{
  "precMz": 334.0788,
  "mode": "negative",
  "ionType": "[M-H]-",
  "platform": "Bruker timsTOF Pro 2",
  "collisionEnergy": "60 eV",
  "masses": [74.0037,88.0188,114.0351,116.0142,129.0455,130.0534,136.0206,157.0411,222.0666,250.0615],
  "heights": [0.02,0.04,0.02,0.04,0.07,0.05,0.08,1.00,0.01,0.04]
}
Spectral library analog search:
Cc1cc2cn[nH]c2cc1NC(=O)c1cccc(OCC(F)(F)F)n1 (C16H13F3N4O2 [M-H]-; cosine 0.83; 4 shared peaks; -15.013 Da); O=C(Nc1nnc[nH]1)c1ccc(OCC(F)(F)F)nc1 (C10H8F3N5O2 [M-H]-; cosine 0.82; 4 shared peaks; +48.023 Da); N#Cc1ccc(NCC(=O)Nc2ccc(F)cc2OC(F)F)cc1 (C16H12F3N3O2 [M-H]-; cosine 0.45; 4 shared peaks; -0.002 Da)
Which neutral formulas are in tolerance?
C8H16F3N5O4S (-4.3 ppm), C16H12F3N3O2 (-6.2 ppm), C13H13F4N3O3 (-9.6 ppm); 82 CHNOPSFCl formulas within 10 ppm
Write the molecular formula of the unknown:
C16H12F3N3O2
Deduced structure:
O(CC(F)(F)F)c1cccc(C(=O)Nc2ccc3[nH]ccc3c2)n1
What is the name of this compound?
N-(1H-indol-5-yl)-6-(2,2,2-trifluoroethoxy)pyridine-2-carboxamide
